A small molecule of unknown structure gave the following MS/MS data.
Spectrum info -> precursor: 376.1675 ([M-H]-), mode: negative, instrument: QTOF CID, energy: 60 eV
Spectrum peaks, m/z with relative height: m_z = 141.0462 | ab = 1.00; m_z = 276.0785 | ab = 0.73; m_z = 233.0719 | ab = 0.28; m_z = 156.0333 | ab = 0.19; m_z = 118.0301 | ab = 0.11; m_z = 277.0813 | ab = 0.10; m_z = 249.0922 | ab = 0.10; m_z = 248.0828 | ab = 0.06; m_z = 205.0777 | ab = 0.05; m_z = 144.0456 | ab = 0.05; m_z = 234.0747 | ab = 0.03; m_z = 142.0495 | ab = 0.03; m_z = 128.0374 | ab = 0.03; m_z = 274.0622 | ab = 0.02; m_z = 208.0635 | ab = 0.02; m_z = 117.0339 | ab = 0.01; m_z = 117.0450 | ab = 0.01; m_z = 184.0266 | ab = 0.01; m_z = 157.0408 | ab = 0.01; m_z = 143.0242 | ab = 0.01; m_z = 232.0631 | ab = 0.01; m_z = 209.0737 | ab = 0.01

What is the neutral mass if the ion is [M-H]-? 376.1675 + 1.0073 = 377.1748 Da.
Candidates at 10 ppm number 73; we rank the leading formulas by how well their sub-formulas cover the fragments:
C22H23N3O3 +2.2 ppm, 92%
C15H23N9OS +0.4 ppm, 82%
C13H25FN7O3P +1.9 ppm, 80%
The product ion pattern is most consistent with C22H23N3O3 (mass error +2.2 ppm, RDBE 13).
Which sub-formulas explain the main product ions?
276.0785 C16H10N3O2-, loss of C6H12O
248.0828 C15H10N3O-, loss of C7H12O2
233.0719 C15H9N2O-, loss of C7H13NO2
205.0777 C14H9N2-, loss of C8H13NO3
141.0462 C9H5N2-, loss of C13H17NO3
On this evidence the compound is N-[3-(3-methoxyphenyl)-1-phenyl-1H-pyrazol-5-yl]oxane-4-carboxamide (C22H23N3O3), SMILES COc1cccc(-c2cc(NC(=O)C3CCOCC3)n(-c3ccccc3)n2)c1.
